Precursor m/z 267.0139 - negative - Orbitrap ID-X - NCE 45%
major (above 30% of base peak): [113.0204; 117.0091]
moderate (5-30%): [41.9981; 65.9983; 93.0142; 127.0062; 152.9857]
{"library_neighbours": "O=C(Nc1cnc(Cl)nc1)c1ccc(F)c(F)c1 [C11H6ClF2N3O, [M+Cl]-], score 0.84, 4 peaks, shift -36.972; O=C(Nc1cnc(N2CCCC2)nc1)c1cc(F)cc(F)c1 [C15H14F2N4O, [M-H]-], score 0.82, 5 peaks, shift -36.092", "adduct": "[M-H]-", "formula": "C12H7ClF2N2O", "smiles": "O=C(Nc1ccc(Cl)nc1)c1ccc(F)c(F)c1"}
